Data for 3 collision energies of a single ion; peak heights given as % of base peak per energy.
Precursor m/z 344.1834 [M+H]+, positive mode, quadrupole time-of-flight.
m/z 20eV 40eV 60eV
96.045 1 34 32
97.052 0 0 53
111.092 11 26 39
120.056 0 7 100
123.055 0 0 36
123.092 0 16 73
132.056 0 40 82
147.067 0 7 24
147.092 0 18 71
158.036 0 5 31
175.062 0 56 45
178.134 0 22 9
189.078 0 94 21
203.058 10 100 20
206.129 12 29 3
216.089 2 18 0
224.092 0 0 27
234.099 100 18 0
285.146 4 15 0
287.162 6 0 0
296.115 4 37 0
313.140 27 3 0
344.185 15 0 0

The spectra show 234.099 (C10H12N5O2+) as the strongest signal at low energy, with 120.056 (C6H6N3+) taking its place at high energy.
1. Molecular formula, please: C16H21N7O2
2. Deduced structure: Cc1nn(C)c(C)c1C1C(Nc2cncc(C(N)=O)n2)CC(=O)N1C
